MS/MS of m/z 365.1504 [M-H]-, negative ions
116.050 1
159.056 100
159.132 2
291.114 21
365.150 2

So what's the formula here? C21H22N2O4. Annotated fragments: 291.114 C18H15N2O2-; 159.056 C9H7N2O-. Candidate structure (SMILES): C(=O)(CC(C)(NC(=O)c1cc2ccccc2[nH]1)c1cccc(OC)c1)OC. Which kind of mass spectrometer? Bruker timsTOF Pro 2. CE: 20 eV. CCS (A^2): 188.2.
